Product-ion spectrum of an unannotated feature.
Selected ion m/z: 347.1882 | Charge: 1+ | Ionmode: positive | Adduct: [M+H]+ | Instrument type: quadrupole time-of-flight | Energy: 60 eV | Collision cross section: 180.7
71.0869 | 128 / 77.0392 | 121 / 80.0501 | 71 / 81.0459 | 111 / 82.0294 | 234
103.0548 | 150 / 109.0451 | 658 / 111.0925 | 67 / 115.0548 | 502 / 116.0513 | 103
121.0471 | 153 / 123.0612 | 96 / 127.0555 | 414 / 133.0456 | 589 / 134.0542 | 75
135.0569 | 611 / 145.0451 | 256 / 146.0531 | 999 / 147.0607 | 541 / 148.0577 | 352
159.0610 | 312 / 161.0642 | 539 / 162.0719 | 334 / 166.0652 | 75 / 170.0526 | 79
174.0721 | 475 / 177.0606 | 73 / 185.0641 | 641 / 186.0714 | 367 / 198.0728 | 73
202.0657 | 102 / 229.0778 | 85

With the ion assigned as [M+H]+, the free molecule has mass 347.1882 - 1.0073 = 346.1809.
We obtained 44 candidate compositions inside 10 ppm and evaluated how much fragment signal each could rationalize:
C18H23FN4O2 +1.2 ppm, 97%
C10H22N10O4 -4.7 ppm, 74%
C18H26N4OS -5.2 ppm, 77%
C11H20F2N10O +5.7 ppm, 89%
C14H19FN10 +9.0 ppm, 89%
Chosen: C18H23FN4O2. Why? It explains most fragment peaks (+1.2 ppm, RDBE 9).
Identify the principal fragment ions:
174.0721 C11H9FN+, loss of C7H15N3O2
161.0642 C10H8FN+, loss of C8H16N3O2
148.0577 C9H7FN+, loss of C9H17N3O2
147.0607 C10H8F+, loss of C8H16N4O2
146.0531 C10H7F+, loss of C8H17N4O2
133.0456 C9H6F+, loss of C9H18N4O2
109.0451 C7H6F+, loss of C11H18N4O2; fluorobenzyl
Possible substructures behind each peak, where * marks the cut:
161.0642 *C1CC(c2cccc(F)c2)N(*)C1
109.0451 *C(*)c1cccc(F)c1
Note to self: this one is CC(C)CCn1cc(C(=O)N2CC(O)CC2c2cccc(F)c2)nn1, C18H23FN4O2.
